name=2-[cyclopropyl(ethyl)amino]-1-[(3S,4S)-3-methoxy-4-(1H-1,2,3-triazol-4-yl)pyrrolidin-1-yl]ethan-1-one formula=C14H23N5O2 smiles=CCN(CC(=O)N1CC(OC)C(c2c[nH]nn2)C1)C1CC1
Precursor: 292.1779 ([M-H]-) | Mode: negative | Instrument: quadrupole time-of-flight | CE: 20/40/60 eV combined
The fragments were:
{107.0495, 5} C7H7O-, {107.0617, 3} C6H7N2-, {108.0559, 8} C5H6N3-, {133.0523, 6} C6H5N4-, {135.0678, 18} C6H7N4-, {165.0782, 6} C7H9N4O-, {167.0942, 100} C7H11N4O-, {177.0782, 8} C8H9N4O-, {260.1518, 5} C13H18N5O-, {292.1782, 58} C14H22N5O2-
